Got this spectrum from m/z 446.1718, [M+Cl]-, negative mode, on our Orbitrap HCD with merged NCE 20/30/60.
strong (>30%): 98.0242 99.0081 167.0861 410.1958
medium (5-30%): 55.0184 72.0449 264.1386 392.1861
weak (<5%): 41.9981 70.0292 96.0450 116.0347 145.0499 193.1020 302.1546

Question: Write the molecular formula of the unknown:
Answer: C24H29NO5
Question: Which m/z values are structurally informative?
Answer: 41.9981 = cyanate
Question: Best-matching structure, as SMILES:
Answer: C(=O)(O)CCC(=O)NC(Cc1ccc(-c2ccccc2)cc1)CC(C)C(=O)OCC
Question: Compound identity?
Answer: Sacubitril
